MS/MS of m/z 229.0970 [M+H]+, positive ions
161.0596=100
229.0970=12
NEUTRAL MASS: 228.0899
FORMULA: C13H12N2O2
FRAGMENTS: 161.0596 C10H9O2+
CLASS: Cinnamic acids
SMILES: O=C(O)C=Cc1ccc(Cn2ccnc2)cc1
NAME: ozagrel
INSTRUMENT: Orbitrap ID-X
COLLISION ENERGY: 20% (normalized)
